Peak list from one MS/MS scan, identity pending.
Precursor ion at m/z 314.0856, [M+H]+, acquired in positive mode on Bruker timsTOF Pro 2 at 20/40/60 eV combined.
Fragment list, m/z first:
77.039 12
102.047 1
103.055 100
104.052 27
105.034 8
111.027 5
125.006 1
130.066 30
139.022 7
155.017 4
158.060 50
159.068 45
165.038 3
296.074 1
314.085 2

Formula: C17H15NO3S
Name: 4-[(2-methoxybenzenesulfinyl)methyl]-2-phenyl-1,3-oxazole
Smiles: COc1ccccc1S(=O)Cc1coc(-c2ccccc2)n1
